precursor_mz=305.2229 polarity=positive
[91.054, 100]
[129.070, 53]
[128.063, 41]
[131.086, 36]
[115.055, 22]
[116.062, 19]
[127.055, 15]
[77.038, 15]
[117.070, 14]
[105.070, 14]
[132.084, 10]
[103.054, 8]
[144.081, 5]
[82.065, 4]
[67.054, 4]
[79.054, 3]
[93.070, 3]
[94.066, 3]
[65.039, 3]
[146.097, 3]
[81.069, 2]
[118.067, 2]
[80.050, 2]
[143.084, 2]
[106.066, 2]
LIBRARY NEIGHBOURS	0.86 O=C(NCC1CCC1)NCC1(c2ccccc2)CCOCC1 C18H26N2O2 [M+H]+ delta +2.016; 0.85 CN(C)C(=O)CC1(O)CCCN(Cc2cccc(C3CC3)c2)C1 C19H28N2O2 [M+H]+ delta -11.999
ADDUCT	[M+H]+
FORMULA	C18H28N2O2
DIAGNOSTIC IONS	91.054 = benzyl/tropylium; 77.038 = phenyl
SMILES	NCC1CN(CC(O)CC2(O)CCC2)CC1c1ccccc1
NAME	1-{3-[(3R,4R)-3-(aminomethyl)-4-phenylpyrrolidin-1-yl]-2-hydroxypropyl}cyclobutan-1-ol
INSTRUMENT	Bruker timsTOF Pro 2
COLLISION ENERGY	60 eV
CCS	179.3
